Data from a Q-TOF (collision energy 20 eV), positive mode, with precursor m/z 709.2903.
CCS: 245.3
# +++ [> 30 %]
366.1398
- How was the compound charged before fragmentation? [2M+Na]+
- Neutral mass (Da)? 343.1508
- MolecularFormula: C16H20F3N3O2
